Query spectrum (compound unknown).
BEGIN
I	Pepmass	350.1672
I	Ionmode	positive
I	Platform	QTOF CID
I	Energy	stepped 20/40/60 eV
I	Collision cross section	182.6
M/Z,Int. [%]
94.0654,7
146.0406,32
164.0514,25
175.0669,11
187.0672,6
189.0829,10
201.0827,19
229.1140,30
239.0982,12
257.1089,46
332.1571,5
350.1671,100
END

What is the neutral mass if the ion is [M+H]+? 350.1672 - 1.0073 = 349.1599 Da.
Q: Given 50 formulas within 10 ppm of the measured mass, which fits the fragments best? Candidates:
C9H23F3N7O2P -1.1 ppm, 97%
C19H25FNO2P -2.2 ppm, 100%
C21H20FN3O +2.5 ppm, 100%
Fragment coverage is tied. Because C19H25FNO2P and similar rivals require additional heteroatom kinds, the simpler C21H20FN3O is chosen (+2.5 ppm; RDBE 13).
Fragment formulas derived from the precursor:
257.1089 C15H14FN2O+, loss of C6H7N
239.0982 C15H12FN2+, loss of C6H9NO
229.1140 C14H14FN2+, loss of C7H7NO
201.0827 C12H10FN2+, loss of C9H11NO
146.0406 C9H5FN+, loss of C12H16N2O
Conclusion: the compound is O=C(Nc1ccccc1)C1CCCN(c2ccc3ccc(F)cc3n2)C1, formula C21H20FN3O.
